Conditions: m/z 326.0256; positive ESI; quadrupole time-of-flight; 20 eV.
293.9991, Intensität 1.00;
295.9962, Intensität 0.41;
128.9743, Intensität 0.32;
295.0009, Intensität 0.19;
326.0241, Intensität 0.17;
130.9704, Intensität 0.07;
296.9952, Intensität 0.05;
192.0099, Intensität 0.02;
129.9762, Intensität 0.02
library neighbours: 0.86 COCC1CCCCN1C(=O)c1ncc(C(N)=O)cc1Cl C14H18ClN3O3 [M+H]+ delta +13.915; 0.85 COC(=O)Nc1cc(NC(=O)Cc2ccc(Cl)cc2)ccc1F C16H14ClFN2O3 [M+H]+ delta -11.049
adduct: [M+H]+
candidate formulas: C14H12ClNO4S (+2.4 ppm), C7H14F2NO7PS (-4.1 ppm), C10H12ClNO9 (-5.3 ppm); 89 CHNOPSFCl formulas within 10 ppm
formula: C14H12ClNO4S
precursor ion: C14H13ClNO4S+
neutral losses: CH4O (methanol) to 293.9991
smiles: COC(=O)c1c(NC(=O)c2ccoc2Cl)sc2c1CCC2
